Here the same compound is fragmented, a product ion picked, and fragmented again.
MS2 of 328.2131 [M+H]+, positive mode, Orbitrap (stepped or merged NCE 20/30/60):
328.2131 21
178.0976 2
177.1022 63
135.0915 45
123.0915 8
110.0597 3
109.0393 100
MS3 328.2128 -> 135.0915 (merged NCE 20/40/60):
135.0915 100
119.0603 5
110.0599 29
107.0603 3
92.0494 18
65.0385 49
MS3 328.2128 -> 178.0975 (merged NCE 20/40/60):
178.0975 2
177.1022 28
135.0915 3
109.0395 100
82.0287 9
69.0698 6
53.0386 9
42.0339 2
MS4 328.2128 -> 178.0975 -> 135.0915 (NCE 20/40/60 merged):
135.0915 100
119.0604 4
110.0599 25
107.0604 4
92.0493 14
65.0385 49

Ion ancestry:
C18H26N5O+ -(C10H15N3O)-> C8H11N2+
C18H26N5O+ -(C9H14N2)-> C9H12N3O+ -(CHNO)-> C8H11N2+
{"formula": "C18H25N5O", "smiles": "n1cccc(N(C)C)c1CNC(=O)c1cnn(C2CCCC2)c1C"}
